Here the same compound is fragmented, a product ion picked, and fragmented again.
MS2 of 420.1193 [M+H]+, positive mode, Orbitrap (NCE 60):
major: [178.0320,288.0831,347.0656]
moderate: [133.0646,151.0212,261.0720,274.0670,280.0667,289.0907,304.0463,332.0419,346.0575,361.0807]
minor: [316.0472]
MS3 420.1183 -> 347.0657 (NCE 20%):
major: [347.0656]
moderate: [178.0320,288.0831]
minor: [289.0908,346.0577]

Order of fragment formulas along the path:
C20H20F2N3O3S+ -(C3H7NO)-> C17H13F2N2O2S+
Question: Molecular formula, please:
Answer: C20H19F2N3O3S
Question: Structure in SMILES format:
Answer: CNC(=O)CSc1ncc(-c2ccc(OC)cc2)n1-c1ccc(OC(F)F)cc1
